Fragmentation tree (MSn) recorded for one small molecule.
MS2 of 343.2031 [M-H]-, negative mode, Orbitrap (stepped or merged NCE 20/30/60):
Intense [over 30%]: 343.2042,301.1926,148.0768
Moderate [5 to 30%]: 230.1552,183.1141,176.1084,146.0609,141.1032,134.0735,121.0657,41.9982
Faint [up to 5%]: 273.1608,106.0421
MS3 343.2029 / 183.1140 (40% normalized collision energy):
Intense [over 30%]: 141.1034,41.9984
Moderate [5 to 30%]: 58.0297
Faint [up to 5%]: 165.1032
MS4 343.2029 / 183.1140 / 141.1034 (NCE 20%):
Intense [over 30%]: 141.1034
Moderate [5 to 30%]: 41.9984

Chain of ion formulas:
C20H27N2O3-, minus C11H12O gives C9H15N2O2-, minus C2H2O gives C7H13N2O-
{"formula": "C20H28N2O3", "smiles": "CCc1cccc2c1OCCC2NC(=O)C1(NC(C)=O)CCCCC1"}
